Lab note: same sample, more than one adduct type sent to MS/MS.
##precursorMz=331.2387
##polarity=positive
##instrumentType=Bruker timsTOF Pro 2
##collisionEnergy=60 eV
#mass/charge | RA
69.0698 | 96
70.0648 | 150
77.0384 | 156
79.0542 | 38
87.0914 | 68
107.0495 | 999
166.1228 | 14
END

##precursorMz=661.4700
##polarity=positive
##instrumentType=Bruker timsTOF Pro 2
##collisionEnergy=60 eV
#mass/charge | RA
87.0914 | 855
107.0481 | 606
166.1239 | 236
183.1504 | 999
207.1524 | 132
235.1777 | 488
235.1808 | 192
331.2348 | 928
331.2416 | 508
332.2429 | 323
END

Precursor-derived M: 330.2314 from 331.2387 as [M+H]+, 330.2314 from 661.4700 as [2M+H]+.
Write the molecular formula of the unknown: C20H30N2O2. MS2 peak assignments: from the [M+H]+ precursor, 107.0495 C7H7O+; 87.0914 C4H11N2+; 77.0384 C6H5+; 70.0648 C4H8N+; 69.0698 C5H9+. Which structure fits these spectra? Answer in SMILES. c1cc(O)ccc1CCC(C)NC1CCN(C(=O)C2CCCC2)C1.
